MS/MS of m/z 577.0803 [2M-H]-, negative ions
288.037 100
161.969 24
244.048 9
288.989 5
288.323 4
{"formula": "C11H15NO4S2", "fragments": "288.037 C11H14NO4S2-, 244.048 C10H14NO2S2-, 161.969 C4H4NO2S2-", "smiles": "O=C(O)CC1CCC(NS(=O)(=O)c2cccs2)C1", "instrument": "Bruker timsTOF Pro 2", "collision_energy": "40 eV", "ccs": "224.5"}
